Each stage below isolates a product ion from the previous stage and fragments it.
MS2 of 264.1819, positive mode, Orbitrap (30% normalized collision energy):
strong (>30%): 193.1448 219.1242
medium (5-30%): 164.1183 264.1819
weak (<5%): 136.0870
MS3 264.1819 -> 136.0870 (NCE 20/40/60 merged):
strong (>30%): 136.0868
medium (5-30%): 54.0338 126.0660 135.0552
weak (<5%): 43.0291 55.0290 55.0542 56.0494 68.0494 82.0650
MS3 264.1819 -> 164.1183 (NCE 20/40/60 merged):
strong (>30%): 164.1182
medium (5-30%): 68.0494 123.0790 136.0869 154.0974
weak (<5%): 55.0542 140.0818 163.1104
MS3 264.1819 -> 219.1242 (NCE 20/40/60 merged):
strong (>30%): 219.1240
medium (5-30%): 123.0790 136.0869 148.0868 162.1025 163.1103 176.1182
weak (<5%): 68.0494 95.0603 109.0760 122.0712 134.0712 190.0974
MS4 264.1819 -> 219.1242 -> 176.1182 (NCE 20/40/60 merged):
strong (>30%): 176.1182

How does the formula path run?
C13H22N5O+ -(C6H12N2O)-> C7H10N3+
C13H22N5O+ -(C4H8N2O)-> C9H14N3+
C13H22N5O+ -(C2H7N)-> C11H15N4O+ -(CHNO)-> C10H14N3+
Anyone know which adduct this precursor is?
[M+H]+
Formula:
C13H21N5O
Give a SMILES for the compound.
C1Cc2nnc(C3CCCN(C(=O)NCC)C3)n2C1
